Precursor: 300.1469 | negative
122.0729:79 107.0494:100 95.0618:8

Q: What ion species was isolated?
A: [M-H]-
Q: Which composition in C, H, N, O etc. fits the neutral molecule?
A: C15H19N5O2
Q: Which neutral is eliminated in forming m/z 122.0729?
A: C9H10N2O2
Q: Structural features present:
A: amide; pyrazole; pyrimidine
Q: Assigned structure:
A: CCc1ncc(NC(=O)C2CCOC2c2cnn(C)c2)cn1
Q: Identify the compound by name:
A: (2S,3S)-N-(2-ethylpyrimidin-5-yl)-2-(1-methyl-1H-pyrazol-4-yl)oxolane-3-carboxamide
Q: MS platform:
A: Bruker timsTOF Pro 2
Q: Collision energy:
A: 60 eV
Q: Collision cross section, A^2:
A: 177.6
